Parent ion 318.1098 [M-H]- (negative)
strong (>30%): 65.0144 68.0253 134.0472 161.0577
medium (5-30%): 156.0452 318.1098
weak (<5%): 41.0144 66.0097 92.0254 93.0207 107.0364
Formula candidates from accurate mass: C15H17N3O5 (+0.8 ppm), C16H13N7O (-3.4 ppm), C10H18ClN7O3 (+3.5 ppm); 25 CHNOPSFCl formulas within 5 ppm. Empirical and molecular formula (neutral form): C16H13N7O. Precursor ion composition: C16H12N7O-. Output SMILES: O=C(Cn1ccc2ccccc21)Nc1cc(-n2cncn2)ncn1. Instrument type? Orbitrap ID-X, MSn scans merged into one pseudo-MS2. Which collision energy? merged NCE 20/30/40/45/60.
